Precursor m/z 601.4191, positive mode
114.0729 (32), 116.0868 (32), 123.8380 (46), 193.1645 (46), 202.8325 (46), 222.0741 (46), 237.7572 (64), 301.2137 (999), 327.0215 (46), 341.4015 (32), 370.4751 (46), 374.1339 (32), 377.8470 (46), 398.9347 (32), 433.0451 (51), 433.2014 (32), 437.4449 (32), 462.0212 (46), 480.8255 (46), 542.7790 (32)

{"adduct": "[2M+H]+", "formula": "C16H24N6", "precursor_ion": "C32H49N12+", "groups": "secondary amine; piperidine; pyrazole", "smiles": "Cc1nn(C)c(C)c1CNC1CCCN(c2cccnn2)C1", "instrument": "Bruker timsTOF Pro 2", "collision_energy": "20 eV", "ccs": "242.0"}
